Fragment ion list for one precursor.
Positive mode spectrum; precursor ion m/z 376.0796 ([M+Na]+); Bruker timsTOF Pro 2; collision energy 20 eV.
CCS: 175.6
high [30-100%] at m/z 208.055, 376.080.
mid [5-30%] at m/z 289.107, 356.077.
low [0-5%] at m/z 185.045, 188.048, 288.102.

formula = C17H17F2NO3S
rdbe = 9
groups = sulfonamide, benzene ring
smiles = O=S1(=O)C(c2ccccc2)CCN1Cc1ccccc1OC(F)F
